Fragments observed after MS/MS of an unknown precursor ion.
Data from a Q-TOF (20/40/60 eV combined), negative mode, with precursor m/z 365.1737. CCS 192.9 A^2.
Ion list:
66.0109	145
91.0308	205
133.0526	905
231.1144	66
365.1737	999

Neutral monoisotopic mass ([M-H]-): 365.1737 + 1.0073 = 366.1810 Da
Considering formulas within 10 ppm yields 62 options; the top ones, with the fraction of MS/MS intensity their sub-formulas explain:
C17H31ClO6 +0.2 ppm, 100%
C16H31O7P +0.6 ppm, 100%
C19H22N6O2 +1.5 ppm, 100%
C14H23ClN10 +3.8 ppm, 100%
Both C19H22N6O2 and C17H31ClO6 account for the product ions equally. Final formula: C19H22N6O2 (+1.5 ppm, RDBE 12).
Fragment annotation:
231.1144 C13H15N2O2-, loss of C6H6N4
133.0526 C6H5N4-, loss of C13H16N2O2
Solution: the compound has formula C19H22N6O2 and SMILES CCC(C)C(=O)Nc1cccc(CNC(=O)c2nc3nccc(C)n3n2)c1.
